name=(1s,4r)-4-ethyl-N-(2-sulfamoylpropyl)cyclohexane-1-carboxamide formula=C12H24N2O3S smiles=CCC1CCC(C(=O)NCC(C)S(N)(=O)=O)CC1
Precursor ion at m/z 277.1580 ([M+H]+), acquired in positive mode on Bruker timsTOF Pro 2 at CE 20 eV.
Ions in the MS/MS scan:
strong (>30%): 111.1171 139.0539
medium (5-30%): 69.0709 196.1695 260.1325 277.1582
weak (<5%): 122.0275 139.1121
CCS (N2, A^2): 166.9
